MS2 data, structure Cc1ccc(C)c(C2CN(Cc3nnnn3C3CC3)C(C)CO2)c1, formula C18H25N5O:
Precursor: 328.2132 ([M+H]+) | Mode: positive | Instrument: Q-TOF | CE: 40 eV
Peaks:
mz 70.0654 intensity 0.077 / mz 91.0547 intensity 0.211 / mz 100.0758 intensity 0.075 / mz 105.0701 intensity 0.114 / mz 116.0620 intensity 0.072 / mz 117.0703 intensity 0.074 / mz 119.0860 intensity 0.503 / mz 129.0707 intensity 0.141 / mz 131.0735 intensity 0.184 / mz 131.0860 intensity 1.000 / mz 133.1014 intensity 0.513 / mz 143.0858 intensity 0.103 / mz 144.0818 intensity 0.307 / mz 145.0888 intensity 0.423 / mz 146.0954 intensity 0.282 / mz 156.0930 intensity 0.157 / mz 158.0969 intensity 0.241 / mz 160.1124 intensity 0.497 / mz 188.1437 intensity 0.458 / mz 218.1540 intensity 0.605
CCS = 180.2
